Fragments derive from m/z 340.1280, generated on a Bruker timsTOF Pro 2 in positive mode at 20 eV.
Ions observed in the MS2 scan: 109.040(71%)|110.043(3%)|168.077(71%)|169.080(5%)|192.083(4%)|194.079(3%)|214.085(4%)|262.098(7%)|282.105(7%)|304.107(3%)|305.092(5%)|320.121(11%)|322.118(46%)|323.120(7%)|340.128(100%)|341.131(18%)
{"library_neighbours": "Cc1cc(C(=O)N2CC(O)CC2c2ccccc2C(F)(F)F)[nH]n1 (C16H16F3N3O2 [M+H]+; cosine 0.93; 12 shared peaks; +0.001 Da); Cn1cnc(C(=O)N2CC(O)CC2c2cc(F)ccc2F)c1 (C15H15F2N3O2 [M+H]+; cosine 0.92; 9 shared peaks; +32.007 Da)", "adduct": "[M+H]+", "formula": "C16H16F3N3O2", "precursor_ion": "C16H17F3N3O2+", "smiles": "Cn1cnc(C(=O)N2CC(O)CC2c2ccccc2C(F)(F)F)c1"}
